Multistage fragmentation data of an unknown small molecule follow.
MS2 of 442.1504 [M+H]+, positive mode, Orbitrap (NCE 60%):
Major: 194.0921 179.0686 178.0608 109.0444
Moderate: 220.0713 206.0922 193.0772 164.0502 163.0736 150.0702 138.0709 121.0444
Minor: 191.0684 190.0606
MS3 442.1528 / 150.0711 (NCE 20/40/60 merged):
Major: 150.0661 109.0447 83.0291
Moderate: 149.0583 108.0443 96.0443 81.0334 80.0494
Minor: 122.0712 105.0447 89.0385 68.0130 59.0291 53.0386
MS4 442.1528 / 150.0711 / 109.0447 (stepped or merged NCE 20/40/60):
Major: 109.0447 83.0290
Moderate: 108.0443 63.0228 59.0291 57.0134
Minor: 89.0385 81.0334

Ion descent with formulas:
C21H21FN5O5+, minus C12H12N4O5 gives C9H9FN+, minus C2H3N gives C7H6F+
- Which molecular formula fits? C21H20FN5O5
- Suggested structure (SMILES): COc1cc2nc(NC(=O)CN3C(=O)NC(C)(c4ccc(F)cc4)C3=O)[nH]c2cc1OC
